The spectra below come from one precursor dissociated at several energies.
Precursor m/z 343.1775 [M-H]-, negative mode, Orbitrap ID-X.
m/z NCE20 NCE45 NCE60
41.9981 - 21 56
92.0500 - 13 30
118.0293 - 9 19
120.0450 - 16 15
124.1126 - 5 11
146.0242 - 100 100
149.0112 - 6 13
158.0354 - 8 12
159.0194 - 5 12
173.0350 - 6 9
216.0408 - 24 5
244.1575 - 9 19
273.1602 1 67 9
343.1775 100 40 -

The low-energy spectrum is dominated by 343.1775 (C18H23N4O3-), the high-energy spectrum by 146.0242 (C8H4NO2-).
- Deduce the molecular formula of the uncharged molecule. C18H24N4O3
- Annotated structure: CC1CCN(C(=O)Nc2ccc(C3=NNC(=O)CO3)cc2)CC1(C)C
